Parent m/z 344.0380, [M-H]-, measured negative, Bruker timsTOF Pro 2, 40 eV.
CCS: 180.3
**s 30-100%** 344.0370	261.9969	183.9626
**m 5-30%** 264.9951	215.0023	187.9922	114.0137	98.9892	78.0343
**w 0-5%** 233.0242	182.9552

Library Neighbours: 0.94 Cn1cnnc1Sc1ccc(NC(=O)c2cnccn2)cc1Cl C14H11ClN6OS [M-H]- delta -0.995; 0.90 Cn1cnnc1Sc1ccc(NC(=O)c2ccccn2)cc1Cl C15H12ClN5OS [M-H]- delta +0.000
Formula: C15H12ClN5OS
Fragments: 264.9951 C10H6ClN4OS-; 183.9626 C7H3ClNOS-; 114.0137 C3H4N3S-; 78.0343 C5H4N-
Groups: amide; benzene ring; pyridine; aryl chloride
Smiles: Cn1cnnc1Sc1ccc(NC(=O)c2ccncc2)cc1Cl
